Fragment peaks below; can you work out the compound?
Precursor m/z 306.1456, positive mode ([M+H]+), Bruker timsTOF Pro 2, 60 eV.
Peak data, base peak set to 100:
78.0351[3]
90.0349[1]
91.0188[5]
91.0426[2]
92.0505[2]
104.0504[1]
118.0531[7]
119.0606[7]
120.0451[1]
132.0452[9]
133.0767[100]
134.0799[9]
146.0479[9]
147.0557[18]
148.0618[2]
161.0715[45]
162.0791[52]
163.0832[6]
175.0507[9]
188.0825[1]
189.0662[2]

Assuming [M+H]+, what neutral mass results? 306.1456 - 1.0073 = 305.1383 Da.
Even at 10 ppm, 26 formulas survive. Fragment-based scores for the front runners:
C15H19N3O4 +2.5 ppm, 89%
C13H16FN7O -5.6 ppm, 88%
C9H20N7O3P +5.9 ppm, 71%
Assigned: C15H19N3O4; ppm error +2.5; rings + double bonds 8.
With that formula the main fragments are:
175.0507 C9H7N2O2+, loss of C6H13NO2
162.0791 C9H10N2O+, loss of C6H10NO3
161.0715 C9H9N2O+, loss of C6H11NO3
147.0557 C8H7N2O+, loss of C7H13NO3
146.0479 C8H6N2O+, loss of C7H14NO3
133.0767 C8H9N2+, loss of C7H11NO4
132.0452 C8H6NO+, loss of C7H14N2O3
119.0606 C7H7N2+, loss of C8H13NO4
118.0531 C7H6N2+, loss of C8H14NO4
Output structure COC(=O)CCCNC(=O)c1ccc2oc(N(C)C)nc2c1, formula C15H19N3O4.
